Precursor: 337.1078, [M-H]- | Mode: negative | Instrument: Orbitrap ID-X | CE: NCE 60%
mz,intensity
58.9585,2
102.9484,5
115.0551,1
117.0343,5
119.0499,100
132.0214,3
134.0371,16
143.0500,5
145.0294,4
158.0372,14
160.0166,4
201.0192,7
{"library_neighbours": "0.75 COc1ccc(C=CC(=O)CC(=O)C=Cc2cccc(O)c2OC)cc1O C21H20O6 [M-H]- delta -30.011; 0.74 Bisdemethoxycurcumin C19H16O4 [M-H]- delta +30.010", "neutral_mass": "338.1154", "candidate_formulas": "C20H18O5 (-1.0 ppm), C9H20F2N2O9 (+4.1 ppm), C13H15F5N4O (-4.5 ppm); 41 CHNOPSFCl formulas within 5 ppm", "formula": "C20H18O5", "class": "Linear diarylheptanoids", "np_class": "Shikimates and Phenylpropanoids; Diarylheptanoids; Linear diarylheptanoids", "smiles": "COc1cc(C=CC(=O)CC(=O)C=Cc2ccc(O)cc2)ccc1O", "name": "Demethoxycurcumin", "reported_from": "Curcuma longa, Etlingera elatior, Curcuma xanthorrhiza and 9 more"}
